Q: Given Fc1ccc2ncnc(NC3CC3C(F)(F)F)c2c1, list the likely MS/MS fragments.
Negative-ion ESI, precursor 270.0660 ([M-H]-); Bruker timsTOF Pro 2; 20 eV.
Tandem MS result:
tall, > 30 %	210.048 [C12H5FN3-], 250.060 [C12H7F3N3-]
medium, 5–30 %	84.026 [C4H3FN-], 230.053 [C12H6F2N3-]
